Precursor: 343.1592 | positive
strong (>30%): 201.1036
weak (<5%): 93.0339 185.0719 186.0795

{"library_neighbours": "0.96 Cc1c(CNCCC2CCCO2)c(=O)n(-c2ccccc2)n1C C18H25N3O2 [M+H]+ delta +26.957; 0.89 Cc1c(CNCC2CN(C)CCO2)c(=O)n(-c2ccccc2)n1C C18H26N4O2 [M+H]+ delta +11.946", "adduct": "[M+H]+", "candidate_formulas": "C18H22N4OS (+1.4 ppm), C16H27N2O2PS (-3.4 ppm), C17H27ClN2OS (-3.9 ppm); 55 CHNOPSFCl formulas within 10 ppm", "formula": "C18H22N4OS", "name": "1,5-dimethyl-4-({methyl[2-(1,3-thiazol-2-yl)ethyl]amino}methyl)-2-phenyl-2,3-dihydro-1H-pyrazol-3-one", "smiles": "Cc1c(CN(C)CCc2nccs2)c(=O)n(-c2ccccc2)n1C", "instrument": "Bruker timsTOF Pro 2", "collision_energy": "20/40/60 eV combined", "ccs": "178.5"}
